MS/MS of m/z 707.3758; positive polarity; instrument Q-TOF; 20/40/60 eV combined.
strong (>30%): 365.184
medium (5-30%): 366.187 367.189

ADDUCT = [2M+Na]+
FORMULA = C20H26N2O3
PRECURSOR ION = C40H52N4NaO6+
